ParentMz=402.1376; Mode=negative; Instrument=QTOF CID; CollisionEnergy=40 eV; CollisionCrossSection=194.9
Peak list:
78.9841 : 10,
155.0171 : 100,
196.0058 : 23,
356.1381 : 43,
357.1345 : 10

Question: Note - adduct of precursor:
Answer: [M+HCOO]-
Question: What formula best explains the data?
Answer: C20H23NO3S
Question: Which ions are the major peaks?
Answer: 196.0058 C8H6NO3S-; 155.0171 C7H7O2S-; 78.9841 CH3O2S-
Question: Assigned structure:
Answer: CS(=O)(=O)c1cccc(C(=O)NCC2(c3ccccc3)CCCC2)c1
